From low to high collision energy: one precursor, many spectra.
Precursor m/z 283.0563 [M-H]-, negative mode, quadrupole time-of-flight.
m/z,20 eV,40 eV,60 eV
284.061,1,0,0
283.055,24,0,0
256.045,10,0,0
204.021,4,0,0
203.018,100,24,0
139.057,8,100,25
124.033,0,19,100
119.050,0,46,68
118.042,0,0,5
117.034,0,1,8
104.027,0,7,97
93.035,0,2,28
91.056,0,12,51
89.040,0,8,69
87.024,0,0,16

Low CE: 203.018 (C8H8FO3S-) most intense. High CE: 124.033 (C7H5FO-) most intense.
Proposed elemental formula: C12H13FN2O3S. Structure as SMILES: COc1ccc(S(=O)(=O)NC2(C#N)CC2)c(C)c1F.
